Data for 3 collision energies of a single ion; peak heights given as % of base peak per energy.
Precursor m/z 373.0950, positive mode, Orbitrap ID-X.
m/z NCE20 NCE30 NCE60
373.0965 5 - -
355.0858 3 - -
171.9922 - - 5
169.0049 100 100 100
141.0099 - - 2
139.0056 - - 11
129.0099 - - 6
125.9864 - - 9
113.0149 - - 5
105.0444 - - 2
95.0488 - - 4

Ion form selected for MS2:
[M+H]+
Give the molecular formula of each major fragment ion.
169.0049 C8H6ClO2+
Elemental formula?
C19H17ClN2O4
SMILES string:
COc1cccc(-c2cc(CNC(=O)c3cc(Cl)ccc3OC)no2)c1
